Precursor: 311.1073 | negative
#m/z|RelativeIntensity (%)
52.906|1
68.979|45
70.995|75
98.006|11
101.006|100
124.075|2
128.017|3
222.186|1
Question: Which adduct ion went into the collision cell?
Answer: [M-H]-
Question: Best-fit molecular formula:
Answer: C14H20N2O4S
Question: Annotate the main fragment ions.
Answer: 128.017 C5H6NOS-; 98.006 C4H4NS-; 68.979 C3HS-
Question: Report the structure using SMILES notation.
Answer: COCc1ncsc1C(=O)NC1(C(=O)O)CCCCCC1
Question: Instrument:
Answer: Bruker timsTOF Pro 2
Question: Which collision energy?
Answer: 60 eV
Question: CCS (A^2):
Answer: 184.0
